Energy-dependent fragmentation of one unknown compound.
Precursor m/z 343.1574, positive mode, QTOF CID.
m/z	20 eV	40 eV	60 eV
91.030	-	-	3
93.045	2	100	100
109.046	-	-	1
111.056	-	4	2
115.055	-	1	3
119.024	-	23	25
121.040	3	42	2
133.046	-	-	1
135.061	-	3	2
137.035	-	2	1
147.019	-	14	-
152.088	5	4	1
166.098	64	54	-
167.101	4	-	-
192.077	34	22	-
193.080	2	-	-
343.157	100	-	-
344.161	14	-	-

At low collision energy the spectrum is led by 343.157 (C18H20FN4O2+); at high energy, 93.045 (C5H5N2+) takes over.
Question: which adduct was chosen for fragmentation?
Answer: [M+H]+
Question: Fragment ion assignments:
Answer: 192.077 C9H10N3O2+; 147.019 C7H3N2O2+; 121.040 C6H5N2O+; 119.024 C6H3N2O+; 93.045 C5H5N2+
Question: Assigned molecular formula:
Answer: C18H19FN4O2
Question: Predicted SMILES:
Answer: CN(C)C(=O)c1cc(NC(=O)NC2(c3ccccc3F)CC2)ccn1
